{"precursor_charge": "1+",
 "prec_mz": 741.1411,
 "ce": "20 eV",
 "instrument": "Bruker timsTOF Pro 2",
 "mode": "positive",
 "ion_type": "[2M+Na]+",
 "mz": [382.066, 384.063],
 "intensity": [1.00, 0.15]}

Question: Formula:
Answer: C17H17N3O2S2
